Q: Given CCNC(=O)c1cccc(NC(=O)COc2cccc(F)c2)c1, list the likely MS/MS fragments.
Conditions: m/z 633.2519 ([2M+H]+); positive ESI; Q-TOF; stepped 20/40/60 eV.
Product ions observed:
n	m/z (Th)	abundance %	label
1	317.1297	100	C17H18FN2O3+
2	205.0971	5	C11H13N2O2+
3	177.1039	3
4	165.1017	2	C9H13N2O+
5	106.0662	4
CCS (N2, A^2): 244.9
